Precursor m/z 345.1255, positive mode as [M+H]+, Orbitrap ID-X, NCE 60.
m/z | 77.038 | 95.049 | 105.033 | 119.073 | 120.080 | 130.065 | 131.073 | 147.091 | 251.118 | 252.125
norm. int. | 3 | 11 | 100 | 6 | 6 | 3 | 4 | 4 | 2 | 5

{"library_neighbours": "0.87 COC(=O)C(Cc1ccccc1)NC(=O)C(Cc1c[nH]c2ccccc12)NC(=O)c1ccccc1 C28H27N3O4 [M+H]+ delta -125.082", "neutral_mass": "344.1195", "candidate_formulas": "C16H22FO5P (-1.9 ppm), C18H20N2O3S (-3.6 ppm), C12H19F3N2O6 (-3.8 ppm), C10H21FN4O6S (+4.8 ppm); 39 CHNOPSFCl formulas within 5 ppm", "formula": "C18H20N2O3S", "diagnostic_ions": "105.033 = benzoyl, 77.038 = phenyl", "smiles": "c1ccccc1C(=O)N1CCc2ccc(NS(=O)(=O)CC)cc2C1"}
